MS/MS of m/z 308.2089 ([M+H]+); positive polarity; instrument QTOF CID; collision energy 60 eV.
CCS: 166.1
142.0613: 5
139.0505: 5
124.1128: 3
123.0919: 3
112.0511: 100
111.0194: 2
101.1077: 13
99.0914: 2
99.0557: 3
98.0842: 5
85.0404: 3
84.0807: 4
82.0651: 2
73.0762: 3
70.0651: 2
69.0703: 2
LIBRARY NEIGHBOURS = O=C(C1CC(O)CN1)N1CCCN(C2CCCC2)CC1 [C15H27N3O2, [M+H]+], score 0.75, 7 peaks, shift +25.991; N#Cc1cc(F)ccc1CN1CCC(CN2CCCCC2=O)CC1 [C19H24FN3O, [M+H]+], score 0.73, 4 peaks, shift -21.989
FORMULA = C15H25N5O2
FRAGMENTS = 142.0613 C5H8N3O2+; 112.0511 C4H6N3O+; 101.1077 C5H13N2+; 98.0842 C5H10N2+; 84.0807 C5H10N+
GROUPS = amide, tertiary amine
SMILES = C(=O)(Cn1ncn(C)c1=O)N1CCCN(C2CCCC2)CC1
